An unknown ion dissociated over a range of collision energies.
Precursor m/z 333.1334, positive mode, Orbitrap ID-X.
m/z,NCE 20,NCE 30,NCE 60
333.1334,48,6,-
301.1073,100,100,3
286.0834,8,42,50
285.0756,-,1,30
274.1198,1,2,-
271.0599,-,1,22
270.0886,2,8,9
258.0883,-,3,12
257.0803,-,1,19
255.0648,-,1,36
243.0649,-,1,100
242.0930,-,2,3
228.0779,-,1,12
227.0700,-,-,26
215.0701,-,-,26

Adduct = [M+H]+
Formula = C18H20O6
Smiles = O(C)c1cc(OC)cc(OC)c1-c1cc(C(=O)OC)ccc1OC
